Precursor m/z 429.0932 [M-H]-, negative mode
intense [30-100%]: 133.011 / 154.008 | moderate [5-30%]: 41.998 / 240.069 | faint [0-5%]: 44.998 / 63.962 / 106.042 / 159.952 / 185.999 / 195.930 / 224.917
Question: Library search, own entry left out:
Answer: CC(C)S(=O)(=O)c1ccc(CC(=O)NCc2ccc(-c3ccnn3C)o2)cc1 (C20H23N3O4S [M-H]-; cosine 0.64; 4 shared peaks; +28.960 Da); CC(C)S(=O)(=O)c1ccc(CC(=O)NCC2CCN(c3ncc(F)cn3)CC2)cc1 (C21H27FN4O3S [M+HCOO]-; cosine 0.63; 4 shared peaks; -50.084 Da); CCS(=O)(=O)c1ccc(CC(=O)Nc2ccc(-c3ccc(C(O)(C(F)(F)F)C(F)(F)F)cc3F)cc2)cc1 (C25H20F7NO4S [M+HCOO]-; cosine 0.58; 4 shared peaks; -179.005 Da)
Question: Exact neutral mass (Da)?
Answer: 430.1021
Question: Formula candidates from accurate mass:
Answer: C10H23F4N6O2PS2 (+1.7 ppm), C23H21Cl2FN2O (-2.4 ppm), C19H24FO6PS (-2.4 ppm), C13H18N8O7S (-3.3 ppm), C21H22N2O4S2 (-3.8 ppm); 145 CHNOPSFCl formulas within 5 ppm
Question: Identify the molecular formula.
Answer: C21H22N2O4S2
Question: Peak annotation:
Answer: 240.069 C11H14NO3S-; 154.008 C7H6O2S-; 133.011 C8H5S-; 41.998 CNO-
Question: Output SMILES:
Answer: O=C(NCCc1ccc(S(=O)(=O)N2CCOCC2)cc1)c1cc2ccccc2s1
Question: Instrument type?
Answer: Orbitrap ID-X
Question: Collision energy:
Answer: 60% (normalized)
